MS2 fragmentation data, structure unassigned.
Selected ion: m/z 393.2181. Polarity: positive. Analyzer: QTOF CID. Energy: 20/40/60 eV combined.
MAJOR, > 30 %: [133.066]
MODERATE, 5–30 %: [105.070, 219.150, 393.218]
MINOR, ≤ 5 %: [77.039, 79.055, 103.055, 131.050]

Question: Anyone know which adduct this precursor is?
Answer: [M+H]+
Question: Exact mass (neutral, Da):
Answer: 392.2100
Question: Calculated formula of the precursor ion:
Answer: C24H29N2O3+
Question: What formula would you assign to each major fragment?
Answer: 219.150 C13H19N2O+; 133.066 C9H9O+; 105.070 C8H9+; 103.055 C8H7+; 79.055 C6H7+
Question: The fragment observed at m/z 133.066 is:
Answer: C9H9O+
Question: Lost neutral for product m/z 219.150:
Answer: C11H10O2
Question: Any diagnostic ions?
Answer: 77.039 = phenyl
Question: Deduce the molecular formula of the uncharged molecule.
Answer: C24H28N2O3
Question: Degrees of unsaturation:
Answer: 12
Question: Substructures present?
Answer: amide, benzene ring, piperazine
Question: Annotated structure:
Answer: c12ccccc1C(CC(=O)N1CCN(C(=O)c3ccc(CC)cc3)CC1)CCO2
